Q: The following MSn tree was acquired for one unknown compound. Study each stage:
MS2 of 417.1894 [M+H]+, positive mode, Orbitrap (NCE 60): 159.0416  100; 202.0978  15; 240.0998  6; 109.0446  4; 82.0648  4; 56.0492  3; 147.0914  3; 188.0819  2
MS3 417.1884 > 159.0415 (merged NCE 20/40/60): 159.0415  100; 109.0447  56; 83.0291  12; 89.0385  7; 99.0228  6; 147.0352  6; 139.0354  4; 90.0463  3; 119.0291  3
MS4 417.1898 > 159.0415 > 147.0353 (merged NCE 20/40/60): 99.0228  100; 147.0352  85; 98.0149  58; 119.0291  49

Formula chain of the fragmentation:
C22H24F3N4O+ -(C14H18N4O)-> C8H6F3+
formula	C22H23F3N4O
smiles	Cn1nc(C2CCN(Cc3cccc(C(F)(F)F)c3)CC2)n(-c2ccccc2)c1=O
